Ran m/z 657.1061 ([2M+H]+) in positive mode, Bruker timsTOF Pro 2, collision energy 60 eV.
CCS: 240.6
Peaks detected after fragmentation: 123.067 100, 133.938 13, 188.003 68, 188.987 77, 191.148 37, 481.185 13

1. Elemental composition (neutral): C13H14Cl2N4O2
2. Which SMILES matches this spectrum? Cc1n[nH]c(CC(=O)NC(CO)c2c(Cl)cccc2Cl)n1
